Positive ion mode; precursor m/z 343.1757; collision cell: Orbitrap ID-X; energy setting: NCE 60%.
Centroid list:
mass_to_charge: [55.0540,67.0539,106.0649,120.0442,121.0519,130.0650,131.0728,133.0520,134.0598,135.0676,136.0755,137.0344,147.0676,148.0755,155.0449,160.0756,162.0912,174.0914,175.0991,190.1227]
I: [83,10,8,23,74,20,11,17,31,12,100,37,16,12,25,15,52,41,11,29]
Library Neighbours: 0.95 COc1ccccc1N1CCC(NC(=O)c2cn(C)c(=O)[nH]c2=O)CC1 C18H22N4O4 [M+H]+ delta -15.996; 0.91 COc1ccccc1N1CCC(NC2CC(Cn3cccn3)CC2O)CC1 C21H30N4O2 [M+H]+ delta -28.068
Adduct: [M+H]+
Candidate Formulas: C14H26F3N2O2P (+0.1 ppm), C10H26N6O5S (-0.3 ppm), C12H23N8O2P (+0.8 ppm), C17H26O7 (+1.7 ppm), C18H22N4O3 (-2.2 ppm); 26 CHNOPSFCl formulas within 5 ppm
Formula: C18H22N4O3
Rdbe: 10
Smiles: COc1ccccc1N1CCC(NC(=O)c2ccc(=O)n(C)n2)CC1
